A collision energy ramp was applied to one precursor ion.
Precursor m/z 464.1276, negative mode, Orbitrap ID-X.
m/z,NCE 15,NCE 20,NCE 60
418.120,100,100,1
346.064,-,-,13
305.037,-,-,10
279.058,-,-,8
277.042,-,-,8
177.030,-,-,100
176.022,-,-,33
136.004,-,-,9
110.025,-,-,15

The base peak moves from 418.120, C20H18F2N3O5-, at the lowest energy to 177.030, C8H5N2O3-, at the highest.
{"adduct": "[M+HCOO]-", "fragments": "418.120 C20H18F2N3O5-, 177.030 C8H5N2O3-, 110.025 C5H4NO2-", "formula": "C20H19F2N3O5", "class": "Organoheterocyclic compounds > Pyridines and derivatives > Pyridinecarboxylic acids and derivatives", "smiles": "CC1CCOC2Cn3cc(C(=O)NCc4ccc(F)cc4F)c(=O)c(O)c3C(=O)N12", "name": "Dolutegravir"}
